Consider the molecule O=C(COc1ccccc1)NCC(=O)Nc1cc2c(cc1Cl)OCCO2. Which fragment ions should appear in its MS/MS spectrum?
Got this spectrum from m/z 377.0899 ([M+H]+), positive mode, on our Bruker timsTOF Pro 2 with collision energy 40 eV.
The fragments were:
77.0376:177[C6H5+] 79.0529:56[C6H7+] 107.0498:999[C7H7O+] 146.0581:47[C9H8NO+] 164.0716:231[C9H10NO2+] 186.0326:891[C8H9ClNO2+] 187.0313:67
CCS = 200.8
